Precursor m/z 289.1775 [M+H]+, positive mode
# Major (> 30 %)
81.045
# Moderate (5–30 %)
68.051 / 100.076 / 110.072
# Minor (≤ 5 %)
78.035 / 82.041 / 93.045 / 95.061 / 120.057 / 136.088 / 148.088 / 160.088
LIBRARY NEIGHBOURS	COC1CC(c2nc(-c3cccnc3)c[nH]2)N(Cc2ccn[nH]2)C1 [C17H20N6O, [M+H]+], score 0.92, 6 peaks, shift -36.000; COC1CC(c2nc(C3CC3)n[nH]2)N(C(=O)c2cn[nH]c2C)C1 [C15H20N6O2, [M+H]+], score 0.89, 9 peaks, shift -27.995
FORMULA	C14H20N6O
FRAGMENTS	110.072 C5H8N3+; 100.076 C5H10NO+; 81.045 C4H5N2+
SMILES	COC1CC(c2nc(C3CC3)n[nH]2)N(Cc2ccn[nH]2)C1
INSTRUMENT	Bruker timsTOF Pro 2
COLLISION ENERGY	60 eV
CCS	168.5
